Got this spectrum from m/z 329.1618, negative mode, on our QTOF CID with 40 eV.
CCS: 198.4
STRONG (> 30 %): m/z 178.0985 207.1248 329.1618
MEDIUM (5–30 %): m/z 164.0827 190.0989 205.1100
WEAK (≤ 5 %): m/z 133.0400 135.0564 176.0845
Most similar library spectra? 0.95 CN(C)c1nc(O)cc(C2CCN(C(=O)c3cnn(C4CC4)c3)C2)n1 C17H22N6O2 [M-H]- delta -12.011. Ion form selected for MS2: [M-H]-. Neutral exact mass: 330.1692. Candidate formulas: C17H22N4O3 (-0.3 ppm), C10H22N10OS (-2.4 ppm), C15H27N2O4P (-5.4 ppm), C9H23FN6O6 (+8.4 ppm); 40 CHNOPSFCl formulas within 10 ppm. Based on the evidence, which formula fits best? C17H22N4O3. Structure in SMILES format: Cc1coc(C)c1C(=O)N1CCC(c2cc(O)nc(N(C)C)n2)C1.
